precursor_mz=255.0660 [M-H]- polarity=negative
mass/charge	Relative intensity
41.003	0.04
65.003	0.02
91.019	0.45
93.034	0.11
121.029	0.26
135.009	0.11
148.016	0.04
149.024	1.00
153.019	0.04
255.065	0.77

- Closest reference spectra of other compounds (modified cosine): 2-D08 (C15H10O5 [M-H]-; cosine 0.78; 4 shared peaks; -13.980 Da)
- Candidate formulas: C15H12O4 (-1.1 ppm), C8H12N6O2S (-3.8 ppm), C8H18ClN2O3P (-4.2 ppm); 16 CHNOPSFCl formulas within 5 ppm
- Formula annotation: C15H12O4
- Neutral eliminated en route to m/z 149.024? C7H6O
- To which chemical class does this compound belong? Isoflavans
- Which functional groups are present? ketone; phenol; benzene ring
- Any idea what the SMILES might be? O=C1c2ccc(O)cc2OCC1c1ccc(O)cc1
- Record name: dihydrodaidzein
- It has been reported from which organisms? Pericopsis mooniana, Glycyrrhiza uralensis
- Instrument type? Orbitrap ID-X, MSn scans merged into one pseudo-MS2
- Collision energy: stepped or merged NCE 20/30/40/60
